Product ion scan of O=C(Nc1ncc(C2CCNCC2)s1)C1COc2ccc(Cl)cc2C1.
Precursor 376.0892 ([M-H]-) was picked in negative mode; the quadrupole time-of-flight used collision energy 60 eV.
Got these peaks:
97.995 39
117.035 3
145.030 6
153.012 100
167.028 11
178.990 3
181.006 28
